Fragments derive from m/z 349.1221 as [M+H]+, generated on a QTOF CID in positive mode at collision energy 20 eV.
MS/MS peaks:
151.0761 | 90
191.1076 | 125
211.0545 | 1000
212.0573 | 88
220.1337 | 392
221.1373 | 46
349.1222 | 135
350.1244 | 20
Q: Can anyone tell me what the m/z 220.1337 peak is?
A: C13H18NO2+
Q: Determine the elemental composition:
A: C17H20N2O4S
Q: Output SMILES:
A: COc1ccc(C2CCCN2Cc2nc(C(=O)O)cs2)c(OC)c1
